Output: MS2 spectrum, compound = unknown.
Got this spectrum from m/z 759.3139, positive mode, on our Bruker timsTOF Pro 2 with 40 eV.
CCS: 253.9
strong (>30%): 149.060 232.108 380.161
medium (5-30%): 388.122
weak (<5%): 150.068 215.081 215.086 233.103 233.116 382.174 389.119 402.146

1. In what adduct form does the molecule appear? [2M+H]+
2. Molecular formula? C21H21N3O4
3. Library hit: N-[1-(1,3-dioxaindan-5-yl)ethyl]-4-(4-oxo-3,4-dihydroquinazolin-2-yl)butanamide
4. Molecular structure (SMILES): CC(NC(=O)CCCc1nc2ccccc2c(=O)[nH]1)c1ccc2c(c1)OCO2
